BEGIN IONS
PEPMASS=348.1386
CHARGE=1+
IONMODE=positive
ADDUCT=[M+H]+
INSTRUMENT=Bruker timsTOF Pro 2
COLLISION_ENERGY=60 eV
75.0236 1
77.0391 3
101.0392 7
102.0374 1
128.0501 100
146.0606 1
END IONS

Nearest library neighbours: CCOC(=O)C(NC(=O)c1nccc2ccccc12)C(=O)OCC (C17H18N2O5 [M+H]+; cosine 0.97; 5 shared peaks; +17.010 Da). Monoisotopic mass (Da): 347.1304. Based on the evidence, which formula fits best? C17H21N3O3S. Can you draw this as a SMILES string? CS(=O)(=O)NCC1CCCN(C(=O)c2nccc3ccccc23)C1.
